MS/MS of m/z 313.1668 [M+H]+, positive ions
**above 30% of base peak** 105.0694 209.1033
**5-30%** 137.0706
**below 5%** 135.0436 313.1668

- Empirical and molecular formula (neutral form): C17H20N4O2
- Annotate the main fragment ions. 209.1033 C9H13N4O2+; 105.0694 C8H9+
- Compound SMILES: CC(NC(=O)c1cc(N2CCOCC2)ncn1)c1ccccc1
- Instrument: Orbitrap ID-X
- Collision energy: NCE 30%
